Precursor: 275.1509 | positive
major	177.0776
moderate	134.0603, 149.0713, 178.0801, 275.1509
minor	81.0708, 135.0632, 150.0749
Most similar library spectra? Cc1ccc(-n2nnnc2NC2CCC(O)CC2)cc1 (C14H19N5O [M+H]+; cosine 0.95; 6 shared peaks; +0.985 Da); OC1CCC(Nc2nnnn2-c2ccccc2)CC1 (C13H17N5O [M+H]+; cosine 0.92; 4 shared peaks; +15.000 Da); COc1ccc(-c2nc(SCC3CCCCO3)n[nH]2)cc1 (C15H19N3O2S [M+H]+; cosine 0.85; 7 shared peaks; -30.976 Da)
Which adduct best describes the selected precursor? [M+H]+
Which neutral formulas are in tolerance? C14H18N4O2 (+2.4 ppm), C14H26OS2 (+4.1 ppm), C8H20F2N4O4 (-6.0 ppm), C9H18F4N4O (+7.1 ppm); 13 CHNOPSFCl formulas within 10 ppm
Which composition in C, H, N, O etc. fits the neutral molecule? C14H18N4O2
Q: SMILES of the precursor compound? C1CCCC(n2nnc(-c3cccc(OC)c3)n2)C1O
Instrument: Bruker timsTOF Pro 2
Which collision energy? 20 eV
Collision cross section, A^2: 167.3
